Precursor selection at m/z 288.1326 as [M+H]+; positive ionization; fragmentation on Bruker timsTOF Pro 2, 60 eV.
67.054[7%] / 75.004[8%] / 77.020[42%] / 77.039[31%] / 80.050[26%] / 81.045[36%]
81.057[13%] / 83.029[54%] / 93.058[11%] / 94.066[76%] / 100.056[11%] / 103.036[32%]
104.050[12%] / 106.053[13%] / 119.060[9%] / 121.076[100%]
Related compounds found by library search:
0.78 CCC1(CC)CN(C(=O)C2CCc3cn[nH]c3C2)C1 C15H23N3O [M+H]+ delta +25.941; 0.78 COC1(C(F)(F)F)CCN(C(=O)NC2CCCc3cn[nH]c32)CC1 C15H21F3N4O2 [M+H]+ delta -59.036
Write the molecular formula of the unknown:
C13H16F3N3O
PRECURSOR_FORMULA:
C13H17F3N3O+
Key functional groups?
amide, pyrazole, trifluoromethyl
Translate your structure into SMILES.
O=C(NCC1(C(F)(F)F)CC1)C1CCc2[nH]ncc2C1
